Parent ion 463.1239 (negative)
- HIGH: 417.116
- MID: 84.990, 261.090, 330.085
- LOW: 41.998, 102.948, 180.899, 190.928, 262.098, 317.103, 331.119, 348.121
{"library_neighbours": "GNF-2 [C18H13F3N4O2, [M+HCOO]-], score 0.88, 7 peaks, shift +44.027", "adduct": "[M+HCOO]-", "candidate_formulas": "C20H17F3N4O3 (+1.0 ppm), C15H26ClF6O2P (-1.5 ppm), C14H19FN6O8 (+2.1 ppm); 110 CHNOPSFCl formulas within 5 ppm", "formula": "C20H17F3N4O3", "class": "Pyrimidines and pyrimidine derivatives", "groups": "amide; alcohol; aniline nitrogen; benzene ring; pyrimidine; trifluoromethyl", "smiles": "O=C(NCCO)c1cccc(-c2cc(Nc3ccc(OC(F)(F)F)cc3)ncn2)c1", "name": "GNF-5", "instrument": "Orbitrap ID-X", "collision_energy": "NCE 15/20/60 merged"}
